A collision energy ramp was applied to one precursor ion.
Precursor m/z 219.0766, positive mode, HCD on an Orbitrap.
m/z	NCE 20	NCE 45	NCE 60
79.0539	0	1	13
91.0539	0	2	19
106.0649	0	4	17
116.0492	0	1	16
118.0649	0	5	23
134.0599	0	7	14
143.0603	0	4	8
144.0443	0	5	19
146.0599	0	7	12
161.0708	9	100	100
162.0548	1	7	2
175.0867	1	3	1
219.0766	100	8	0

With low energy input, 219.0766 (C11H11N2O3+) is the prominent product ion; with high energy input, 161.0708 (C9H9N2O+) is.
Adduct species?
[M+H]+
Formula:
C11H10N2O3
Proposed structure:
Cc1cccc2c(=O)n(CC(=O)O)cnc12
